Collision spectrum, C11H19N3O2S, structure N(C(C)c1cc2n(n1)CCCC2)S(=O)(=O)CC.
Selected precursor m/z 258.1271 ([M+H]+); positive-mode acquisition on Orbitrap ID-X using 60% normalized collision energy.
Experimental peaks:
{55.054, 0.048}; {77.038, 0.054}; {79.054, 0.029}; {80.049, 0.077}; {95.049, 0.149}; {95.060, 0.041}; {105.044, 0.029}; {107.060, 0.947}; {121.076, 0.024}; {122.096, 0.022}; {125.071, 0.183}; {149.107, 1.000}
